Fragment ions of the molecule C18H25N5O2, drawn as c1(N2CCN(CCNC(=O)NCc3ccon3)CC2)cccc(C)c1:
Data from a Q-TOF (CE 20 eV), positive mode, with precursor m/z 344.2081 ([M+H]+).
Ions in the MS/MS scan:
>30% at m/z 220.182 246.161 344.210.
5-30% at m/z 168.078 203.155.
Ion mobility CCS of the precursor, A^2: 187.1
